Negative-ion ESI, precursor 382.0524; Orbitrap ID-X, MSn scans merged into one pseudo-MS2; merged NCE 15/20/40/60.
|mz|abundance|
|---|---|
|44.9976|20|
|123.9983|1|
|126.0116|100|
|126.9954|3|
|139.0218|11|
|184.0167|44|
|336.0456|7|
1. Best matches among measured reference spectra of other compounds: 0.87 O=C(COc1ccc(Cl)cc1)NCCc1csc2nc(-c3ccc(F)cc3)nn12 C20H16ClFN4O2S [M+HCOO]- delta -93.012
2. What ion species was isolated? [M+HCOO]-
3. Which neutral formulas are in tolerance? C11H13F2N3O5S (-0.6 ppm), C16H16ClNO3S (+0.8 ppm), C10H19F3NO2PS2 (-1.5 ppm), C17H11F4NS (-1.9 ppm), C13H17ClFNO4S (-2.6 ppm); 45 CHNOPSFCl formulas within 5 ppm
4. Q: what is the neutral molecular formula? C16H16ClNO3S
5. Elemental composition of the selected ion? C17H17ClNO5S-
6. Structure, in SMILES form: C(Cc1ccc(C(C)=O)s1)NC(=O)COc1ccc(Cl)cc1
